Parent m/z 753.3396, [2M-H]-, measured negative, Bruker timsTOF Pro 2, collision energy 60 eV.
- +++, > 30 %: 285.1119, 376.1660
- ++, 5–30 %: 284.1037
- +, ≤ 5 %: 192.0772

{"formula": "C22H23N3O3", "fragments": "376.1660 C22H22N3O3-, 284.1037 C15H14N3O3-, 192.0772 C9H10N3O2-", "groups": "amide, benzene ring, pyrazole", "smiles": "O=C(Nc1cc(C2CCOCC2)[nH]n1)c1cccc(OCc2ccccc2)c1"}
